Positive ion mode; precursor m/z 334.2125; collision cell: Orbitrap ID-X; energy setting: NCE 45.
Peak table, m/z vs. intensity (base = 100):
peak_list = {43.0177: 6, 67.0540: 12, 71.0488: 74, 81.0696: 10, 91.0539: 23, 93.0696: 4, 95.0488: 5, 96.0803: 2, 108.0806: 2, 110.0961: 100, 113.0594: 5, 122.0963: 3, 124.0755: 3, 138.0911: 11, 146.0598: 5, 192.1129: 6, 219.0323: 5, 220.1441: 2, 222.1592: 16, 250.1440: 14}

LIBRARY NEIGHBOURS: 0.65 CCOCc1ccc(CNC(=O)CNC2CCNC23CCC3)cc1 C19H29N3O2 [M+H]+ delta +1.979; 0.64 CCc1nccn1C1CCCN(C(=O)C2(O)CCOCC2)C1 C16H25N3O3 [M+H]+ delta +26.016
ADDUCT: [M+H]+
FORMULA: C18H27N3O3
FRAGMENTS: 222.1592 C12H20N3O+, 110.0961 C7H12N+, 91.0539 C7H7+, 71.0488 C4H7O+, 67.0540 C5H7+
SMILES: CC(C)c1noc(C23CCCC2CN(CC2(CC(=O)O)CC2)C3)n1
